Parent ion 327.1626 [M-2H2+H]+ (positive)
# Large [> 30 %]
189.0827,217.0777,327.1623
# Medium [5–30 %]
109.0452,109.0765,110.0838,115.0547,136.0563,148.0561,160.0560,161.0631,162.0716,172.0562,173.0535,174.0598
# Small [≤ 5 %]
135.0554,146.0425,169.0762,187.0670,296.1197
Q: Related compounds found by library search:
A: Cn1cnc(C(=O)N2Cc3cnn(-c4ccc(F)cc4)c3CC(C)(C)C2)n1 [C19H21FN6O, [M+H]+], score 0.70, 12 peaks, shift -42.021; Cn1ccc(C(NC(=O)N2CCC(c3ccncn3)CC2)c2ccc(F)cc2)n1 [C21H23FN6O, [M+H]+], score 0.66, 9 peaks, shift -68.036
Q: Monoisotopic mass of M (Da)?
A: 330.1856
Q: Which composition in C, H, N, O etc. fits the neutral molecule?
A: C18H23FN4O
Q: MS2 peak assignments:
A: 189.0827 C11H10FN2+, 174.0598 C10H7FN2+, 172.0562 C11H7FN+, 162.0716 C10H9FN+, 160.0560 C10H7FN+, 148.0561 C9H7FN+, 110.0838 C6H10N2+, 109.0765 C6H9N2+
Q: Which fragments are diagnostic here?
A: 109.0452 = fluorobenzyl
Q: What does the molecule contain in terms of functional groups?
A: lactam; benzene ring; pyrazole; aryl fluoride
Q: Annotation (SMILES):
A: c1(C)cc(F)ccc1N1CCCC(Nc2cn(C)nc2CC)C1=O
Q: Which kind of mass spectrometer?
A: Bruker timsTOF Pro 2
Q: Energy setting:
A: stepped 20/40/60 eV
Q: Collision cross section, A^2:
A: 179.0
